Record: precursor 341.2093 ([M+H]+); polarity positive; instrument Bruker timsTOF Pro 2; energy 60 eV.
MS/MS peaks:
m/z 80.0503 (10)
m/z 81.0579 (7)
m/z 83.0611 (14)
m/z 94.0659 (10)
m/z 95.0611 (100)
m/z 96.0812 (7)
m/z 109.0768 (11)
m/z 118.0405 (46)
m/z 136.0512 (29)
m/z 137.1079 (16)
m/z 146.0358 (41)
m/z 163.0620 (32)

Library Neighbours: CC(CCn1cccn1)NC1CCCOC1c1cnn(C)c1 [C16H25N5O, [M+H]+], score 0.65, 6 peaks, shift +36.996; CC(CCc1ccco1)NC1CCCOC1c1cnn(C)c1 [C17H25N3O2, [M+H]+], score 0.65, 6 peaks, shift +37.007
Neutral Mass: 340.2012
Formula: C18H24N6O
Smiles: CC(C)C(NC(=O)c1cnc2c(cnn2C(C)C)c1)c1cnn(C)c1
